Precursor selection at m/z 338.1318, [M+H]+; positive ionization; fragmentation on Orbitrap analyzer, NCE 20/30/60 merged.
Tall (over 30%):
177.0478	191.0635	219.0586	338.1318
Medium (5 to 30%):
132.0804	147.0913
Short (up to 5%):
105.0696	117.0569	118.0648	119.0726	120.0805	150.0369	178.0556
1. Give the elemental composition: C19H19N3OS
2. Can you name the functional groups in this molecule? amide; thioether; benzene ring; imidazole
3. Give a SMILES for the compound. c1(C)cc2nc(SCC(=O)N3CCc4ccccc43)[nH]c2cc1C
